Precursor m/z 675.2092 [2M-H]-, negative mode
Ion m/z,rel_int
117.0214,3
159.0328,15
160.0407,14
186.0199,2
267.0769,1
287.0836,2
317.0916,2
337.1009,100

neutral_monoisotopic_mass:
338.1078
Best-fit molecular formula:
C16H16F2N2O4
What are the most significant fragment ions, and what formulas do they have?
337.1009 C16H15F2N2O4-; 160.0407 C9H6NO2-
Translate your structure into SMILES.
O=C(c1cc(-c2cccc(O)c2)on1)N1CCC(F)(F)C(CO)C1
MS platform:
Bruker timsTOF Pro 2
CE:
20/40/60 eV combined
Collision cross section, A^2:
242.1
